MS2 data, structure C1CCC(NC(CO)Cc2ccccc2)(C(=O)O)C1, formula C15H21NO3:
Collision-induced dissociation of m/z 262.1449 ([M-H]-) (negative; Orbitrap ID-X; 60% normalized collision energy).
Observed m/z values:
91.055 22
106.065 67
108.081 100
128.071 87
